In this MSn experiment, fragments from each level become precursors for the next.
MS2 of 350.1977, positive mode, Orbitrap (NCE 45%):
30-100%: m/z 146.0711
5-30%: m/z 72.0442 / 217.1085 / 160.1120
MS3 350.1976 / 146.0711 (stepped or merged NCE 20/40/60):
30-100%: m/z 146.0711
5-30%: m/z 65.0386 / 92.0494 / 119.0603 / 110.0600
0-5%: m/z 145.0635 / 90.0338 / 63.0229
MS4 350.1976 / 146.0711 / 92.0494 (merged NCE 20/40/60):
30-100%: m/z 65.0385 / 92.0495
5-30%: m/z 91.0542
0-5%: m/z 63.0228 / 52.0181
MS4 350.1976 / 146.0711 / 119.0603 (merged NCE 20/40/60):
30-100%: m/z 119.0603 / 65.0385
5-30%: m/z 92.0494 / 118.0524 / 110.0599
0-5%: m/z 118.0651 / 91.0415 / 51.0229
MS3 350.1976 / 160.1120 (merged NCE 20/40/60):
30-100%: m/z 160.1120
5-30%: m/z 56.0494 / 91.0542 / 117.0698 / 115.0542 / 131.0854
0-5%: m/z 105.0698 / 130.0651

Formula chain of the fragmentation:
C20H24N5O+, minus C12H16N2O gives C8H8N3+, minus C2H2N2 gives C6H6N+
C20H24N5O+, minus C12H16N2O gives C8H8N3+, minus CHN gives C7H7N2+
C20H24N5O+, minus C9H10N4O gives C11H14N+
Question: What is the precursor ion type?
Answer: [M+H]+
Question: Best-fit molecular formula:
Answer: C20H23N5O
Question: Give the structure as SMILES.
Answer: Cc1cnc2c(cnn2CC(=O)NCCN2CCc3ccccc3C2)c1
